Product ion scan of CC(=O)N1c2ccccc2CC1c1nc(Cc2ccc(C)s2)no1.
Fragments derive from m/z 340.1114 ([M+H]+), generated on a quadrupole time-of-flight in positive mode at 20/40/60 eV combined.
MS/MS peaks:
minor [0-5%] at m/z 188.0716; 113.0299; 78.0475 [C6H6+]; 77.0394 [C6H5+].
intermediate [5-30%] at m/z 160.0767 [C10H10NO+]; 153.0491 [C7H9N2S+]; 91.0553 [C7H7+].
dominant [30-100%] at m/z 118.0659 [C8H8N+]; 111.0272 [C6H7S+].
